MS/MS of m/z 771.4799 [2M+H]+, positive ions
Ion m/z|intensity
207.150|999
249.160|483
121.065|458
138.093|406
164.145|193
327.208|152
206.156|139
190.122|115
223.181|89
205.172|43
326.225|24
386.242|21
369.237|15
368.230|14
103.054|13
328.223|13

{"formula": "C22H31N3O3", "fragments": "249.160 C14H21N2O2+, 207.150 C12H19N2O+, 121.065 C8H9O+", "name": "N-{2-[({[2-(4-hydroxyphenyl)ethyl]carbamoyl}amino)methyl]adamantan-2-yl}acetamide", "smiles": "O=C(NCCc1ccc(O)cc1)NCC1(NC(C)=O)C2CC3CC(C2)CC1C3", "instrument": "Bruker timsTOF Pro 2", "collision_energy": "60 eV", "ccs": "279.9"}
